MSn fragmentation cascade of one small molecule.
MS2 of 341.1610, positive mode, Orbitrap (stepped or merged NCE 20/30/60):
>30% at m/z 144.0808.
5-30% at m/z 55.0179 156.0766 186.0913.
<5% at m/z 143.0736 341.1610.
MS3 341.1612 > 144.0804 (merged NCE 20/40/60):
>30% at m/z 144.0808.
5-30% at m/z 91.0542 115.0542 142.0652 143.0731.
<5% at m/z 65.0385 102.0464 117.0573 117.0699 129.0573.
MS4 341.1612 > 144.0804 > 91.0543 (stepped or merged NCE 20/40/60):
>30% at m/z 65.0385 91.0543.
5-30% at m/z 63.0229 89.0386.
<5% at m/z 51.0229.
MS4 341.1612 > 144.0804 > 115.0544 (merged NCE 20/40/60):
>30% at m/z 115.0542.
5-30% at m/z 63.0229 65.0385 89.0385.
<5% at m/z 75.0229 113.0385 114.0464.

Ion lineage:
C18H21N4O3+ -(C8H11N3O3)-> C10H10N+ -(C3H3N)-> C7H7+
C18H21N4O3+ -(C8H11N3O3)-> C10H10N+ -(CH3N)-> C9H7+
Adduct: [M+H]+
Formula: C18H20N4O3
Smiles: c1(C)ccc2[nH]cc(CCC(=O)N3CCN4C(=O)NC(=O)C4C3)c2c1
